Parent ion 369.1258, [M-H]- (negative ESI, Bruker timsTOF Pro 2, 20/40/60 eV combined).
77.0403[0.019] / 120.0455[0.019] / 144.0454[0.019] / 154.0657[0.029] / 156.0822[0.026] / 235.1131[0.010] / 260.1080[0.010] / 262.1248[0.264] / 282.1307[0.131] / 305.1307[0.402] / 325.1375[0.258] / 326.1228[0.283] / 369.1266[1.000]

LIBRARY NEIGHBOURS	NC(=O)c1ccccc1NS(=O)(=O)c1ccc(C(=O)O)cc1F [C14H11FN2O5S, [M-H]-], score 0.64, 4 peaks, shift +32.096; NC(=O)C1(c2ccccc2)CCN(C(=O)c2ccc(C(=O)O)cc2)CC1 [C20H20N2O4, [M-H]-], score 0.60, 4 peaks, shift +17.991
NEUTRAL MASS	370.1329
CANDIDATE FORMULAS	C13H24F5O4P (-0.4 ppm), C20H19FN2O4 (+0.5 ppm), C12H24Cl2F4N4 (+4.5 ppm); 106 CHNOPSFCl formulas within 10 ppm
FORMULA	C20H19FN2O4
RDBE	12
GROUPS	carboxylic acid; amide; benzene ring; piperidine; aryl fluoride
SMILES	NC(=O)C1(c2ccccc2)CCN(C(=O)c2ccc(C(=O)O)cc2F)CC1
